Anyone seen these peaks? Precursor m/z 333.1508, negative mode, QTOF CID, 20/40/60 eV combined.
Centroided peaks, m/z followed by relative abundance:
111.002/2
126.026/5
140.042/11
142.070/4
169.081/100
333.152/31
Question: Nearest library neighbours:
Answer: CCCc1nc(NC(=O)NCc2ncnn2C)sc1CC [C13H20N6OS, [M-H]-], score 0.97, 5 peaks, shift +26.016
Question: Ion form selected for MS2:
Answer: [M-H]-
Question: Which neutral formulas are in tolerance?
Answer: C15H22N6OS (+1.5 ppm), C16H24F2O5 (-3.3 ppm), C14H27ClN4OS (-4.0 ppm), C10H22F4N6S (+5.4 ppm); 43 CHNOPSFCl formulas within 10 ppm
Question: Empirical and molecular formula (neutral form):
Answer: C15H22N6OS
Question: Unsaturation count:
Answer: 8
Question: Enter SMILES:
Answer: CCCc1nc(NC(=O)NCc2nnc3n2CCC3)sc1CC
Question: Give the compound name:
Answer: 3-(5-ethyl-4-propyl-1,3-thiazol-2-yl)-1-({5H,6H,7H-pyrrolo[2,1-c][1,2,4]triazol-3-yl}methyl)urea
